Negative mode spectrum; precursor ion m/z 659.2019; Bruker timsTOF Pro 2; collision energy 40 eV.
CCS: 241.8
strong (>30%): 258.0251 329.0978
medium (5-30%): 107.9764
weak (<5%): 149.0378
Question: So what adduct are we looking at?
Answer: [2M-H]-
Question: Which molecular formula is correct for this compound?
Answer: C14H19FN2O4S
Question: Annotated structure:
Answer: O=C(O)C(CNS(=O)(=O)N1CCCC1)Cc1cccc(F)c1
